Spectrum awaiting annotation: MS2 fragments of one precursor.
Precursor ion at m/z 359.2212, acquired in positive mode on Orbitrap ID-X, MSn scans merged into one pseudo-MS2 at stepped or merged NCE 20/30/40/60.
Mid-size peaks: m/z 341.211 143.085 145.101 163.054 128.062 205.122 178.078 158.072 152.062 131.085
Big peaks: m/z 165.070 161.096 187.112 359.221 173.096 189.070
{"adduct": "[M+H]+", "precursor_ion": "C22H31O4+", "formula": "C22H30O4", "groups": "carboxylic acid; ketone; alcohol; steroid-type tetracycle", "name": "Canrenoic acid", "smiles": "CC12CCC(=O)C=C1C=CC1C2CCC2(C)C1CCC2(O)CCC(=O)O"}
